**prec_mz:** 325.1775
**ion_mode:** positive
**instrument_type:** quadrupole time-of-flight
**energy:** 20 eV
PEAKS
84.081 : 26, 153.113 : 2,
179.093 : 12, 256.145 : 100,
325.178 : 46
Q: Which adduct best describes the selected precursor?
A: [M+H]+
Q: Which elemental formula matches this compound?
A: C17H20N6O
Q: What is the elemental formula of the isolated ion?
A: C17H21N6O+
Q: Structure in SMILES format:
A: C1CCN(C(=O)NCCc2cccc(C#N)c2)CC1n1cncn1
